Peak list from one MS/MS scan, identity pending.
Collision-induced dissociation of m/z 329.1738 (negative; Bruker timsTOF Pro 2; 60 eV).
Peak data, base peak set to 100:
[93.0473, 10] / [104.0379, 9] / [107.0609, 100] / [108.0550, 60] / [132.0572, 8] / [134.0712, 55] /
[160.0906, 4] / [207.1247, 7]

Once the [M-H]- adduct is accounted for, M = 329.1738 + 1.0073 = 330.1811 Da.
Against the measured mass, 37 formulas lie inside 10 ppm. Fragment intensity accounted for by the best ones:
C16H22N6O2 +2.0 ppm, 100%
C11H23ClN10 +4.6 ppm, 100%
C15H26N2O6 +6.0 ppm, 100%
Product-ion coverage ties C16H22N6O2 with C11H23ClN10; formula assigned as C16H22N6O2 (+2.0 ppm, RDBE 9).
Fragment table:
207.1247 C10H15N4O-, loss of C6H6N2O
134.0712 C7H8N3-, loss of C9H13N3O2
132.0572 C7H6N3-, loss of C9H15N3O2
108.0550 C5H6N3-, loss of C11H15N3O2
107.0609 C6H7N2-, loss of C10H14N4O2
104.0379 C6H4N2-, loss of C10H17N4O2
93.0473 C5H5N2-, loss of C11H16N4O2
In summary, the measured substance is Cc1nccc(NC2COCCC2NC(=O)Cn2cncc2C)n1, of composition C16H22N6O2.
